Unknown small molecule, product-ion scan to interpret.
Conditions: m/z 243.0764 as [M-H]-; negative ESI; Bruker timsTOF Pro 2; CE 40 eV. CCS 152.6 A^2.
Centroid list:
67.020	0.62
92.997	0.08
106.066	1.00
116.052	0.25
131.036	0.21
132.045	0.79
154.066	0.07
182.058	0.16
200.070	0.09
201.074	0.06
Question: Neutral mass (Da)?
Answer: 244.0848
Question: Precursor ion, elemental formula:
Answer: C13H11N2O3-
Question: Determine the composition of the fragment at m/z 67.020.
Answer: C4H3O-
Question: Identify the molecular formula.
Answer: C13H12N2O3
Question: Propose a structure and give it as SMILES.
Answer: NC(=O)Cc1ccccc1NC(=O)c1ccoc1
